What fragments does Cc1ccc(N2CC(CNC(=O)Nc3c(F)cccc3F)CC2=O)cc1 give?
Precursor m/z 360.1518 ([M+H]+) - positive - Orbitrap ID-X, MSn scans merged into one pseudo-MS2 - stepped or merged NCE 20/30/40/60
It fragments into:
Dominant (>30%) | 231.1127
Intermediate (5-30%) | 55.0178 55.0541 63.0228 83.0290 91.0541 96.0442 110.0398 120.0806 130.0460 160.1119 186.0912
Minor (<5%) | 90.0337 188.1068 205.1334 360.1511
